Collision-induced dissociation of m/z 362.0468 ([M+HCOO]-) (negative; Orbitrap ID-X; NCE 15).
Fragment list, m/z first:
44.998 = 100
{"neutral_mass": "317.0489", "formula": "C13H16ClNO4S", "smiles": "CN(C(=O)COc1ccc(Cl)cc1)C1CCS(=O)(=O)C1", "name": "2-(4-chlorophenoxy)-N-(1,1-dioxidotetrahydrothiophen-3-yl)-N-methylacetamide"}
